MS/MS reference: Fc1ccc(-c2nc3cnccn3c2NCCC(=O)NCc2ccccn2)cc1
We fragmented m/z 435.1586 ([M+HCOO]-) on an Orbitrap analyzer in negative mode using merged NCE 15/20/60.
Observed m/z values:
389.154; 1.00
149.071; 0.47
155.017; 0.32
44.998; 0.17
227.074; 0.14
133.040; 0.14
92.050; 0.11
91.055; 0.03
131.061; 0.03
